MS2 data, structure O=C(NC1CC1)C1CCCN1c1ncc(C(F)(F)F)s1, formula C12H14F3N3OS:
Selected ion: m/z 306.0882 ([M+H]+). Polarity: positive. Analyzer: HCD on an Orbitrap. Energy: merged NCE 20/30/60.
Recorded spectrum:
mz,intensity,formula
68.0494,8,C4H6N+
153.9932,5,C4H3F3NS+
194.0246,6,C7H7F3NS+
196.9991,17,
204.0091,5,C8H5F3NS+
221.0355,100,C8H8F3N2S+
249.0302,17,C9H8F3N2OS+
306.0882,12,C12H15F3N3OS+
